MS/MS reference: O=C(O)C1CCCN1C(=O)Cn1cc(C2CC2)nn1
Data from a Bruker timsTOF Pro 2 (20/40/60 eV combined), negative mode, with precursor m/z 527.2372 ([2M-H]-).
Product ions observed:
low abundance, <5% | 114.0561 163.0870 191.1117
less abundant, 5-30% | 191.1179
abundant, >30% | 263.1144
